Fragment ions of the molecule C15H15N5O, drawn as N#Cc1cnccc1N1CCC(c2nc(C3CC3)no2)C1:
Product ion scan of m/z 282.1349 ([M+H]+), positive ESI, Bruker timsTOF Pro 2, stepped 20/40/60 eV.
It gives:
78.035	29	C5H4N+
104.037	40	C6H4N2+
105.045	86	C6H5N2+
120.057	31	C6H6N3+
132.056	537	C7H6N3+
145.075	61	C9H9N2+
155.061	37	C10H7N2+
170.072	44	C10H8N3+
172.088	162	C10H10N3+
182.072	71
200.083	138	C11H10N3O+
215.093	21	C11H11N4O+
282.136	999	C15H16N5O+
